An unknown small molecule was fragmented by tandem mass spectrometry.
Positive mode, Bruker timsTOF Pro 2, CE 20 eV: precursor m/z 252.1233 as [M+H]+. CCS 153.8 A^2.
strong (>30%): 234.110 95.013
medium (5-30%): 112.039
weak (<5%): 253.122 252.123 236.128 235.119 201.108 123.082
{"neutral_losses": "H2O (water) to 234.110", "formula": "C13H17NO4", "smiles": "O=C(O)CC1CCCCC1NC(=O)c1ccco1"}
